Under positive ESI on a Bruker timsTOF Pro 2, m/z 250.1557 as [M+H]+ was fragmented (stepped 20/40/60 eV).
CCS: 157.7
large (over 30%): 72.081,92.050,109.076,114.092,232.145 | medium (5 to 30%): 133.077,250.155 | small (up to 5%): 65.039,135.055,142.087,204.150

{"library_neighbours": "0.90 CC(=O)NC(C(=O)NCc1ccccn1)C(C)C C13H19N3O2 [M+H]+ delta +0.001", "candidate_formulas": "C10H20FN3O3 (-1.8 ppm), C13H19N3O2 (+2.8 ppm), C11H24NO3P (-3.8 ppm), C12H24ClNO2 (-4.5 ppm), C8H20ClN7 (+6.2 ppm)", "formula": "C13H19N3O2", "diagnostic_ions": "72.081 = valine immonium", "smiles": "CC(=O)NC(C(=O)Nc1cccc(C)n1)C(C)C"}
